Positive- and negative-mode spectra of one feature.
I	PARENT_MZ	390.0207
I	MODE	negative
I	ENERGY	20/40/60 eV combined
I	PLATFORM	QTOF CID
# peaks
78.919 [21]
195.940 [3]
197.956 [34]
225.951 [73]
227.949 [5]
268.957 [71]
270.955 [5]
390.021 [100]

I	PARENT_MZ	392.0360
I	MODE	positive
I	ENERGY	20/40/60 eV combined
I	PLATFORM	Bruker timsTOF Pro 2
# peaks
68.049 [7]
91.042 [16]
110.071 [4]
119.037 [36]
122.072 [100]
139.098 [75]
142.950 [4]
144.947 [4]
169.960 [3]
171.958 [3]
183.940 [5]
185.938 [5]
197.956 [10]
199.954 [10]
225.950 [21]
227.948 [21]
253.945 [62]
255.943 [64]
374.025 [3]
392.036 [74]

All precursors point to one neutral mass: 391.0280 from 390.0207 as [M-H]-; 391.0287 from 392.0360 as [M+H]+.
{"formula": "C15H14BrN5O3", "fragments": "from the [M+H]+ precursor, 253.945 C9H5BrNO3+; 225.950 C8H5BrNO2+; 139.098 C6H11N4+; 122.072 C6H8N3+; 119.037 C5H3N4+", "smiles": "O=C1COc2cc(Br)cc(C(=O)NCc3nc(C4CC4)n[nH]3)c2N1", "name": "7-bromo-N-[(3-cyclopropyl-1H-1,2,4-triazol-5-yl)methyl]-3-oxo-3,4-dihydro-2H-1,4-benzoxazine-5-carboxamide"}
